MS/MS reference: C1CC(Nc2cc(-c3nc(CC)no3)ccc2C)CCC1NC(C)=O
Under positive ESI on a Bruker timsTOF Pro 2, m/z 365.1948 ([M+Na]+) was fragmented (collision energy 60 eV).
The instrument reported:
- peak 105.0540 I=81
- peak 106.0667 I=64 = C7H8N+
- peak 131.0746 I=34 = C9H9N+
- peak 132.0813 I=96 = C9H10N+
- peak 146.0942 I=100 = C8H13NNa+
- peak 159.0880 I=68
- peak 163.0732 I=21
- peak 329.1101 I=6
Collision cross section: 194.0
